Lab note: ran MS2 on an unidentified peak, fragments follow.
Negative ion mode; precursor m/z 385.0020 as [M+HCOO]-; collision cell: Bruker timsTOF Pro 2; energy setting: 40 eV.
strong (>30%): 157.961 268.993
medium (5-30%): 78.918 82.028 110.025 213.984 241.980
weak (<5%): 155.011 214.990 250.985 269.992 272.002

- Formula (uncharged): C11H12BrF3N2O2
- Output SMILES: C(F)(F)(F)C1(O)CCN(C(=O)c2cc(Br)cn2C)C1
